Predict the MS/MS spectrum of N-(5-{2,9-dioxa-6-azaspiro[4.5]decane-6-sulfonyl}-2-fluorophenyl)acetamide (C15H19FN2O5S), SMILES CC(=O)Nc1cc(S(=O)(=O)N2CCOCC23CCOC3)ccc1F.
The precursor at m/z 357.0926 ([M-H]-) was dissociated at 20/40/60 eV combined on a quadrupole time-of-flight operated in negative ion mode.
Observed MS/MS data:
dominant (>30%): [131.037, 337.087]
intermediate (5-30%): [195.000]
minor (<5%): [91.020, 357.093]
CCS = 175.6
